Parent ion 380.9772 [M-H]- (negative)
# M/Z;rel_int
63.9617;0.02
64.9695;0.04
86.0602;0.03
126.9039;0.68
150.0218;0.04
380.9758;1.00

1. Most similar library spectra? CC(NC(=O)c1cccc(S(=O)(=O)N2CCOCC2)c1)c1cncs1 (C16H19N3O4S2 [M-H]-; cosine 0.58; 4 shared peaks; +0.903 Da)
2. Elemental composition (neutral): C11H15IN2O3S
3. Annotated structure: O=S(=O)(NCc1cccc(I)c1)N1CCOCC1
4. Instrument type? Orbitrap ID-X
5. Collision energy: NCE 20
